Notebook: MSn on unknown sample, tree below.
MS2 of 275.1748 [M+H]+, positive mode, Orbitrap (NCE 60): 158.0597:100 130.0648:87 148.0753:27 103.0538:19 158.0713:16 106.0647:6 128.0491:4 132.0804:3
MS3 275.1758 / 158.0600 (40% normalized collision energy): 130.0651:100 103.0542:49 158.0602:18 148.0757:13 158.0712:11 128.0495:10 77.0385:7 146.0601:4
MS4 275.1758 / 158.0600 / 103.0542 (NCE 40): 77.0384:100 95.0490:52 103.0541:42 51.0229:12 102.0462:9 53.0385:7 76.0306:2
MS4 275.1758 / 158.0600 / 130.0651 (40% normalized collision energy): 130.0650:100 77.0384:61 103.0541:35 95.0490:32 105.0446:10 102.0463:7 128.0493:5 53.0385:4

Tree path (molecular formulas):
C16H23N2O2+, minus C6H15NO gives C10H8NO+, minus C2HNO gives C8H7+
C16H23N2O2+, minus C6H15NO gives C10H8NO+, minus CO gives C9H8N+
Q: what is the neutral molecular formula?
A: C16H22N2O2
Q: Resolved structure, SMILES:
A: CCC(C)C(CO)NC(=O)c1ccc2ccn(C)c2c1
